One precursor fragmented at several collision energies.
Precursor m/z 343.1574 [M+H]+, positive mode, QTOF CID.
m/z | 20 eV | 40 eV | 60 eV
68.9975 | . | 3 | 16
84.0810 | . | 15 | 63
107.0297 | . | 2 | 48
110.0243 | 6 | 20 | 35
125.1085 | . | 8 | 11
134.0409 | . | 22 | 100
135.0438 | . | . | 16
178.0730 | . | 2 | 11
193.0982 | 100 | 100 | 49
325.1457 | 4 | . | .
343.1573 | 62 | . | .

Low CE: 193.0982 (C10H13N2O2+) most intense. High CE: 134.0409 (C8H5FN+) most intense.
Base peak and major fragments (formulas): 193.0982 C10H13N2O2+, 178.0730 C9H10N2O2+, 134.0409 C8H5FN+, 125.1085 C7H13N2+, 107.0297 C7H4F+. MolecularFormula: C18H19FN4O2. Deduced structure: Cc1nc(C(C)(C)C)[nH]c(=O)c1C(=O)NCc1ccc(C#N)cc1F.
